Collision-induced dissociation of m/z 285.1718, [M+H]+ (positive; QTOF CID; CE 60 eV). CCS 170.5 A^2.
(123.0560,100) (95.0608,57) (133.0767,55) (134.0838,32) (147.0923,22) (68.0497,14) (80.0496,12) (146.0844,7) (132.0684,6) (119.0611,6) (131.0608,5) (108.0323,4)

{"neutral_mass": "284.1637", "formula": "C16H20N4O", "smiles": "CCc1nc(C(=O)N2CCN(CC)c3ccccc32)c[nH]1", "name": "1-ethyl-4-(2-ethyl-1H-imidazole-4-carbonyl)-1,2,3,4-tetrahydroquinoxaline"}
